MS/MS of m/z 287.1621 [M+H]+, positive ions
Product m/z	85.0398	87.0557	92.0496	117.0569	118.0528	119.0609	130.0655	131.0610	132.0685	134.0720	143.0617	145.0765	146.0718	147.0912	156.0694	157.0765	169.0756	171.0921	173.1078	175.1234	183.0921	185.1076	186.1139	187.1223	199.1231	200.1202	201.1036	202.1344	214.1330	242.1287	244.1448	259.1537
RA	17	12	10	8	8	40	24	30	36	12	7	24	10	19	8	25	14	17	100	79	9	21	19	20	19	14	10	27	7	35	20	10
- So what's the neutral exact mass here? 286.1542
- Formulas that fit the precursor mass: C14H18N6O (+2.1 ppm), C14H26N2S2 (+3.8 ppm), C13H23ClN4O (-4.2 ppm), C13H22N2O5 (+6.8 ppm), C11H22N6OS (-9.6 ppm); 20 CHNOPSFCl formulas within 10 ppm
- Empirical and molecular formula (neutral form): C14H18N6O
- Which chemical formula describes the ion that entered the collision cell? C14H19N6O+
- Functional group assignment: amide; aniline nitrogen; benzene ring; piperidine
- SMILES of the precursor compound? O=C(Cn1cnnn1)Nc1ccccc1N1CCCCC1
- MS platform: Bruker timsTOF Pro 2
- CE: 20/40/60 eV combined
- Collision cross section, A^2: 164.1
